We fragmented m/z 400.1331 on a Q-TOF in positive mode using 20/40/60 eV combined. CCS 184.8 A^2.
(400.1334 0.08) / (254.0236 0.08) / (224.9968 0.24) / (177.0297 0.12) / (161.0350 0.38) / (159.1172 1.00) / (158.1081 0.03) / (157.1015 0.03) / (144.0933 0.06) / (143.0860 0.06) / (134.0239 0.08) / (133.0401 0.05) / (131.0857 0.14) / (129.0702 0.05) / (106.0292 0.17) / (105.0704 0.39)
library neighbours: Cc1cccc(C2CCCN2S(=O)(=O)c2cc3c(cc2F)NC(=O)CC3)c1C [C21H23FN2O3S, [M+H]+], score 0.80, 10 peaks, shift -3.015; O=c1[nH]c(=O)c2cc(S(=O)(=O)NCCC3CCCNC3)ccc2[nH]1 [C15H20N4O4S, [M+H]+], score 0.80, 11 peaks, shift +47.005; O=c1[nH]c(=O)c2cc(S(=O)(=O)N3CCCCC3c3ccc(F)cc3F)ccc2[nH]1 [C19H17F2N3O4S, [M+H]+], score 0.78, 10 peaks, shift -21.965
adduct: [M+H]+
candidate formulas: C20H21N3O4S (+1.4 ppm), C12H21Cl2F2N9 (-1.7 ppm), C13H21F3N5O4P (-6.3 ppm); 146 CHNOPSFCl formulas within 10 ppm
formula: C20H21N3O4S
fragments: 161.0350 C8H5N2O2+; 159.1172 C12H15+; 105.0704 C8H9+
smiles: Cc1ccc(C2CCCCN2S(=O)(=O)c2ccc3[nH]c(=O)[nH]c(=O)c3c2)cc1
